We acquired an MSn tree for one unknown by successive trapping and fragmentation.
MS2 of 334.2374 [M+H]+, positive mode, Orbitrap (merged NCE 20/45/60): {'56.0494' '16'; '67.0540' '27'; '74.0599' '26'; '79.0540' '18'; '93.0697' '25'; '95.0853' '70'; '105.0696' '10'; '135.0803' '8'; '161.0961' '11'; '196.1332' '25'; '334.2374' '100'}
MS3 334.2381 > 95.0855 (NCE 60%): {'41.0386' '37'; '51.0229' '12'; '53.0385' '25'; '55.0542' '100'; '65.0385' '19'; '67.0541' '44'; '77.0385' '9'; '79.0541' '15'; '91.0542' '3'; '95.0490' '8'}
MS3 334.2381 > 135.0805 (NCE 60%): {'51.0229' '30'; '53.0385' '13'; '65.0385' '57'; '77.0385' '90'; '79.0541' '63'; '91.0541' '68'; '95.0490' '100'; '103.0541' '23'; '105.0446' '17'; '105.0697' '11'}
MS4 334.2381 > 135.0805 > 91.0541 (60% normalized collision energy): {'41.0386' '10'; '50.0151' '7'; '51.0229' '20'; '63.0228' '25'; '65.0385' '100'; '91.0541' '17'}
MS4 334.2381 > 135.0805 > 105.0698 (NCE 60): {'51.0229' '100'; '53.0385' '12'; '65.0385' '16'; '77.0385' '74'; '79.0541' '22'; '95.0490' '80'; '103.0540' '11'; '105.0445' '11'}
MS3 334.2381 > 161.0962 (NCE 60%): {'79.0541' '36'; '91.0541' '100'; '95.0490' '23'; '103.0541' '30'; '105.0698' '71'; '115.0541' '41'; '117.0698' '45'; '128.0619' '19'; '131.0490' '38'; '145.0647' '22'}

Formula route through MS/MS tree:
C20H32NO3+ -(C13H21NO3)-> C7H11+
C20H32NO3+ -(C11H21NO2)-> C9H11O+ -(C2H4O)-> C7H7+
C20H32NO3+ -(C11H21NO2)-> C9H11O+ -(CH2O)-> C8H9+
C20H32NO3+ -(C9H19NO2)-> C11H13O+
1. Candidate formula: C20H31NO3
2. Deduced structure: Cc1cccc(C)c1OCC(O)CNC1CCCC12CCOCC2
